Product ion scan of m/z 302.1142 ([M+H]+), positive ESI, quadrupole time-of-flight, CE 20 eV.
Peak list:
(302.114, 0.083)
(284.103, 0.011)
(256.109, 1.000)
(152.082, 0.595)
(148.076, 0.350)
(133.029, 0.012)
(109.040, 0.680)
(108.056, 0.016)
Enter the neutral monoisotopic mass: 301.1063
Fragment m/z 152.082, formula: C7H10N3O+
Determine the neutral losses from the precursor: CH2O2 (formic acid (or H2O + CO)) to 256.109
Chemical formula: C15H15N3O4
What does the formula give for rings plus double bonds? 10
Predicted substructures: carboxylic acid, amide, benzene ring, pyrazole
Structural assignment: c1cn(C)nc1C(=O)N1CCOc2ccccc2C1C(=O)O
